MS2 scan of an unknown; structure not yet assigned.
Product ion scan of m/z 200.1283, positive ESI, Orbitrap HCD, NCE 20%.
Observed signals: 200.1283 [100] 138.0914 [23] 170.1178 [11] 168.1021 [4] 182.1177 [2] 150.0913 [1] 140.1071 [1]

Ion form [M+H]+; neutral M computed as 200.1283 - 1.0073 = 199.1210.
Lone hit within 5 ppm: C10H17NO3; error +0.9 ppm; RDBE 3.
Key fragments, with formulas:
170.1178 C9H16NO2+, loss of formaldehyde (CH2O)
168.1021 C9H14NO2+, loss of methanol (CH4O)
138.0914 C8H12NO+, loss of C2H6O2
Output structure COCC1(CO)C(=O)C2CCN1CC2, formula C10H17NO3.
Chemotaxonomic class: Organoheterocyclic compounds > Quinuclidines > Quinuclidones
